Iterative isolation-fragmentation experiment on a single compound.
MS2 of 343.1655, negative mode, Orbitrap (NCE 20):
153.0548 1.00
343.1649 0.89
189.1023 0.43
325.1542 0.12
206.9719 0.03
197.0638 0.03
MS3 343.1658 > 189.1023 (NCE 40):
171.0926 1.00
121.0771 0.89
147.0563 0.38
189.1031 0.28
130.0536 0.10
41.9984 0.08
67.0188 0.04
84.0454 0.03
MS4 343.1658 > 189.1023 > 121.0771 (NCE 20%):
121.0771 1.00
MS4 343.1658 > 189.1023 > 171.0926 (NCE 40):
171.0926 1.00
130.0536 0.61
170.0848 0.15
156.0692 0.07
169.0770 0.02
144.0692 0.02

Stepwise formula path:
C19H23N2O4- -(C8H10O3)-> C11H13N2O- -(C4H4O)-> C7H9N2-
C19H23N2O4- -(C8H10O3)-> C11H13N2O- -(H2O)-> C11H11N2-
Question: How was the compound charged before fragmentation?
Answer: [M-H]-
Question: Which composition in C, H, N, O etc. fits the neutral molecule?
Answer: C19H24N2O4
Question: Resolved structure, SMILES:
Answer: Cc1c(NC(=O)C2CC2)cccc1NC(=O)C1CCCCC1C(=O)O
